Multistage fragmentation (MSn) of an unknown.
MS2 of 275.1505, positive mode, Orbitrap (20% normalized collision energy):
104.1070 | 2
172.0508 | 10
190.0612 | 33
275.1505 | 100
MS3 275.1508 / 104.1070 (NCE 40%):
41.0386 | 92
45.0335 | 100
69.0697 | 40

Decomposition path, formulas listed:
C14H19N4O2+, minus C9H5N3O gives C5H14NO+
Which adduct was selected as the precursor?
[M+H]+
What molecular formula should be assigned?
C14H18N4O2
Resolved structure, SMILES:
CC(C)C(CO)NC(=O)c1cc(-c2ccncc2)n[nH]1
